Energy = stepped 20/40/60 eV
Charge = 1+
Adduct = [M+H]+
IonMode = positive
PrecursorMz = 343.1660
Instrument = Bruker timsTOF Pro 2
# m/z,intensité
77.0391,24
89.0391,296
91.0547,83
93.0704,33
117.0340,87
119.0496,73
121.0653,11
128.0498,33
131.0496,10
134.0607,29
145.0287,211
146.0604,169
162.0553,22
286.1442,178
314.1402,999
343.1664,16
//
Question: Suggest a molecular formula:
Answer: C19H22N2O4
Question: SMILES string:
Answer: O=C(C1CNC(=O)c2ccccc21)N1CC(C(=O)OC)C(C2CC2)C1
